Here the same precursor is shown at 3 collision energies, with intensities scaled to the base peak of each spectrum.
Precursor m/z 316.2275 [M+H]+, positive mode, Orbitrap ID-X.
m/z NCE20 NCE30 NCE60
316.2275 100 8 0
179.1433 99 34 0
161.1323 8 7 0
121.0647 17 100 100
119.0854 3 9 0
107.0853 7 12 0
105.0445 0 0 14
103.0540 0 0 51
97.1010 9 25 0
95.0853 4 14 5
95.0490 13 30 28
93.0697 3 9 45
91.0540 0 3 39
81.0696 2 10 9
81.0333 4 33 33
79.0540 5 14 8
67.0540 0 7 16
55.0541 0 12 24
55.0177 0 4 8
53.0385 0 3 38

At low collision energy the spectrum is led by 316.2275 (C20H30NO2+); at high energy, 121.0647 (C8H9O+) takes over.
Fragments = 179.1433 C12H19O+, 121.0647 C8H9O+, 107.0853 C8H11+, 103.0540 C8H7+, 97.1010 C7H13+, 95.0853 C7H11+, 95.0490 C6H7O+, 93.0697 C7H9+
Formula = C20H29NO2
Class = Phenols / 1-hydroxy-2-unsubstituted benzenoids
Np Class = Alkaloids / Peptide alkaloids
Name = (2E,4E)-N-[2-(4-hydroxyphenyl)ethyl]dodeca-2,4-dienamide
Smiles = CCCCCCCC=CC=CC(=O)NCCc1ccc(O)cc1
